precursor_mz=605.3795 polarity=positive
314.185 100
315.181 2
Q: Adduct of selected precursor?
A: [2M+Na]+
Q: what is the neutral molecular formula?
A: C16H25N3O2
Q: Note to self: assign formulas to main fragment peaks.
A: 314.185 C16H25N3NaO2+
Q: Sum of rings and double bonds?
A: 6
Q: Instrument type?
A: Bruker timsTOF Pro 2
Q: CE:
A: 40 eV
Q: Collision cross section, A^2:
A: 255.8
